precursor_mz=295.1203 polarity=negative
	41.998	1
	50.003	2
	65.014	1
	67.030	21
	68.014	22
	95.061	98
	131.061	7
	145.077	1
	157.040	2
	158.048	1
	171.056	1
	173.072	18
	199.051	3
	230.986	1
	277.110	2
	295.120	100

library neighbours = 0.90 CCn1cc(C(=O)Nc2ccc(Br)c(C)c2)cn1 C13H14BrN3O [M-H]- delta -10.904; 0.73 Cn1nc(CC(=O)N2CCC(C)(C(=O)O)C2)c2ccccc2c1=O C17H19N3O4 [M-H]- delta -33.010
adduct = [M-H]-
formula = C16H16N4O2
fragments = 173.072 C10H9N2O-, 131.061 C8H7N2-, 95.061 C5H7N2-, 68.014 C3H2NO-, 67.030 C3H3N2-
rdbe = 11
smiles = c1nn(CC)cc1C(=O)Nc1cc(-c2ncco2)ccc1C
name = 1-ethyl-N-[2-methyl-5-(1,3-oxazol-2-yl)phenyl]-1H-pyrazole-4-carboxamide
instrument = Orbitrap ID-X
collision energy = stepped or merged NCE 20/30/60
